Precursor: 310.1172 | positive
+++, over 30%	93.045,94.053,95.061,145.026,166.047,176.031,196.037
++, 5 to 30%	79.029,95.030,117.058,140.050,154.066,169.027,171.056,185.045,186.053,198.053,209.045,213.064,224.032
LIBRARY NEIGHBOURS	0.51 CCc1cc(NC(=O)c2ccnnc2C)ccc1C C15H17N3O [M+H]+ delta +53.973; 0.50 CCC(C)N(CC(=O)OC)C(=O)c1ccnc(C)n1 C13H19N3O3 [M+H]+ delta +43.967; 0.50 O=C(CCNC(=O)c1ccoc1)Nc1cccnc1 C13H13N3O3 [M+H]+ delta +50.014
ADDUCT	[M+H]+
NEUTRAL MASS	309.1089
FORMULA	C15H14F3N3O
FRAGMENTS	198.053 C10H7F3N+, 196.037 C10H5F3N+, 186.053 C9H7F3N+, 176.031 C10H4F2N+, 145.026 C7H4F3+, 95.061 C5H7N2+, 94.053 C5H6N2+, 93.045 C5H5N2+
NAME	N-ethyl-2-methyl-N-[4-(trifluoromethyl)phenyl]pyrimidine-4-carboxamide
SMILES	CCN(C(=O)c1ccnc(C)n1)c1ccc(C(F)(F)F)cc1
INSTRUMENT	Bruker timsTOF Pro 2
COLLISION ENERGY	60 eV
CCS	170.1
